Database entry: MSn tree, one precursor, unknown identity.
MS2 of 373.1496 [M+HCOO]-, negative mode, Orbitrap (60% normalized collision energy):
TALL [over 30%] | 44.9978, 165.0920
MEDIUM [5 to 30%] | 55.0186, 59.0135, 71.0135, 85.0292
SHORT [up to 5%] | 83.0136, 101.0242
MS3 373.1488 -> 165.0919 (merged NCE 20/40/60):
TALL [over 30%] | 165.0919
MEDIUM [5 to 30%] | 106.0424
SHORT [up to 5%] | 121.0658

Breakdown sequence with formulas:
C17H25O9- -(C7H12O7)-> C10H13O2-
{"formula": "C16H24O7", "class": "Organooxygen compounds / Carbohydrates and carbohydrate conjugates", "smiles": "CC(O)CCc1ccc(OC2OC(CO)C(O)C(O)C2O)cc1"}
